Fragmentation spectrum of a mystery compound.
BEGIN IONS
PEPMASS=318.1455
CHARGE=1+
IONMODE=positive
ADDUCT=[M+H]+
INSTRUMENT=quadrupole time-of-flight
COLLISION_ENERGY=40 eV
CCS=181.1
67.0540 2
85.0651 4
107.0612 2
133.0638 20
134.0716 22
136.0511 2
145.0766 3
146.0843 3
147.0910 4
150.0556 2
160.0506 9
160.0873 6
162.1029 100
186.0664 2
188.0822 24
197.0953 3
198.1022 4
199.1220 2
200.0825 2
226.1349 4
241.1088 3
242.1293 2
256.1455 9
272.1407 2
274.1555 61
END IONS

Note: [M+H]+ assumed; M = 318.1455 - 1.0073 = 317.1382 Da.
Q: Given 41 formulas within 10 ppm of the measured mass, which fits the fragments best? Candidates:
C16H19N3O4 +2.1 ppm, 95%
C10H20N7O3P +5.4 ppm, 85%
C9H16FN9O3 +7.0 ppm, 89%
C16H19N3O4 explains the most fragment signal, so it is taken as the formula (+2.1 ppm, 9 rings plus double bonds).
Peak-by-peak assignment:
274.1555 C15H20N3O2+, loss of carbon dioxide (CO2)
188.0822 C10H10N3O+, loss of C6H10O3
162.1029 C9H12N3+, loss of C7H8O4
160.0506 C8H6N3O+, loss of C8H14O3
134.0716 C7H8N3+, loss of C9H12O4
Substructure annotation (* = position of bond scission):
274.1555 *C1(C(=O)Nc2ccc3cnn(CC)c3c2)CCOCC1
188.0822 *C(=O)Nc1ccc2cnn(CC)c2c1
162.1029 *Nc1ccc2cnn(CC)c2c1
160.0506 *C(=O)Nc1ccc2cnn(*)c2c1
Verdict: CCn1ncc2ccc(NC(=O)C3(C(=O)O)CCOCC3)cc21 (formula C16H19N3O4).
